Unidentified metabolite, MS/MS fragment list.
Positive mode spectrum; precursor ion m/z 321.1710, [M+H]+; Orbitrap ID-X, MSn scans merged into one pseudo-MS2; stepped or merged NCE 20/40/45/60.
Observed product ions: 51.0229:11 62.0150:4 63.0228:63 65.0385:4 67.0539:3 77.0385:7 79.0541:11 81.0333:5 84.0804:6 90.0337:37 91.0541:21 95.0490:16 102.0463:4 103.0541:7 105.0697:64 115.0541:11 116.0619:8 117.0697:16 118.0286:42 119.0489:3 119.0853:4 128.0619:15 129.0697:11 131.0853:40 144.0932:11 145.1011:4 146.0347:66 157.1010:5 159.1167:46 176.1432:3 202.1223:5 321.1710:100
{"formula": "C19H20N4O", "smiles": "Cc1ccccc1C1CCN(C(=O)c2ccc3n[nH]nc3c2)CC1"}
